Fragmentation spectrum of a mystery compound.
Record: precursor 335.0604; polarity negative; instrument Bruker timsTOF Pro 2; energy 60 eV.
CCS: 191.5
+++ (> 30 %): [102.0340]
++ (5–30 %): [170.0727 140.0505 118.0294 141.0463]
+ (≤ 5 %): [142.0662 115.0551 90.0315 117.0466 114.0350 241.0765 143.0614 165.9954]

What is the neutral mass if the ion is [M-H]-? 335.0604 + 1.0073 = 336.0677 Da.
Accurate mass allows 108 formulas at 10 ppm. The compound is C17H12N4O2S (-1.3 ppm, 14 rings plus double bonds).
Which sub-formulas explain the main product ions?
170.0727 C10H8N3-, loss of C7H3NO2S
140.0505 C10H6N-, loss of C7H5N3O2S
102.0340 C7H4N-, loss of C10H7N3O2S
Which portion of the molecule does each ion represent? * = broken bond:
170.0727 *Nc1ccc(-c2ccccc2)nn1
102.0340 *c1cccc(C#N)c1
Verdict: 3-cyano-N-(6-phenylpyridazin-3-yl)benzene-1-sulfonamide, formula C17H12N4O2S, SMILES N#Cc1cccc(S(=O)(=O)Nc2ccc(-c3ccccc3)nn2)c1.
